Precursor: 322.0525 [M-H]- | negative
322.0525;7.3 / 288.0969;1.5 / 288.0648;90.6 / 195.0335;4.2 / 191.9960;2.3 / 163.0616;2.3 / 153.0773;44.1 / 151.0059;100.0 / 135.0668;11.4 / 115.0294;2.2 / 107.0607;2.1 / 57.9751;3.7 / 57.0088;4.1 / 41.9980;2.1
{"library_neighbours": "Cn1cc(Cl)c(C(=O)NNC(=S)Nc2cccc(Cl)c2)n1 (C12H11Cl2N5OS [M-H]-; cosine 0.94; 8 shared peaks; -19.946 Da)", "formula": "C13H14ClN5OS", "smiles": "Cc1nn(C)cc1C(=O)NNC(=S)Nc1ccc(Cl)cc1", "name": "N-(4-chlorophenyl)-2-[(1,3-dimethyl-1H-pyrazol-4-yl)carbonyl]hydrazinecarbothioamide", "instrument": "Orbitrap ID-X", "collision_energy": "NCE 20/30/60 merged"}
